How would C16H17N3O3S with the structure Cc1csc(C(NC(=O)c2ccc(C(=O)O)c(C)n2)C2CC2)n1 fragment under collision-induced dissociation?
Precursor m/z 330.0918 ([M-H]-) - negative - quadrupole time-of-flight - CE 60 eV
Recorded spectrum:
117.045 (3), 98.008 (100), 92.051 (27), 70.997 (28)
